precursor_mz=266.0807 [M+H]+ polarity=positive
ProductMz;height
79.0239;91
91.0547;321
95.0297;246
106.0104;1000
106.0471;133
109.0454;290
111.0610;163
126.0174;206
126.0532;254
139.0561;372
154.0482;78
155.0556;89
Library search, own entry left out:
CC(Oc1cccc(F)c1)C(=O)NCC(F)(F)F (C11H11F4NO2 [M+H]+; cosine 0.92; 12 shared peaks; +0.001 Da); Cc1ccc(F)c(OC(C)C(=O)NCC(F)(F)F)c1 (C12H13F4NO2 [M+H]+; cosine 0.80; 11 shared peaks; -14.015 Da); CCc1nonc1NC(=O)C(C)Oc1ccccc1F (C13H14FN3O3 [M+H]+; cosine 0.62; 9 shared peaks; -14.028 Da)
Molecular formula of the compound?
C11H11F4NO2
Annotated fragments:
126.0532 C4H7F3N+, 126.0174 C3H3F3NO+, 106.0104 C3H2F2NO+, 95.0297 C6H4F+, 91.0547 C7H7+
Functional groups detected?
amide; benzene ring; trifluoromethyl; aryl fluoride
Canonical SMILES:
CC(Oc1ccccc1F)C(=O)NCC(F)(F)F
MS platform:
Bruker timsTOF Pro 2
Energy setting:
40 eV
CCS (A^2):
151.2
